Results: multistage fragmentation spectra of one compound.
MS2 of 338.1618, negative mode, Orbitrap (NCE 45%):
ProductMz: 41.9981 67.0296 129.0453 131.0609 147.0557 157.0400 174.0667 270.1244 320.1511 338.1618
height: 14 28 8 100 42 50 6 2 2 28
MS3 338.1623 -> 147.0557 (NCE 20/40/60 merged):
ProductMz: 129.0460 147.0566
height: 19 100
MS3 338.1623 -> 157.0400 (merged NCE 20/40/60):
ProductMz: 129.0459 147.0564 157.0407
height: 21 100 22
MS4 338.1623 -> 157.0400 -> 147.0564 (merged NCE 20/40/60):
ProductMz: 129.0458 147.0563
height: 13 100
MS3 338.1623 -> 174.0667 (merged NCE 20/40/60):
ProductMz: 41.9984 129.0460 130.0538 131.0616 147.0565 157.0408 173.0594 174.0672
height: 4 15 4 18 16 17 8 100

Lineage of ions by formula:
C18H20N5O2- -(C10H13N3O)-> C8H7N2O-
C18H20N5O2- -(C9H15N3O)-> C9H5N2O-
C18H20N5O2- -(C9H12N2O)-> C9H8N3O-
Adduct	[M-H]-
Formula	C18H21N5O2
Smiles	O=C(Cc1c[nH]c2cccnc12)NC1CC(Cn2cccn2)CC1O
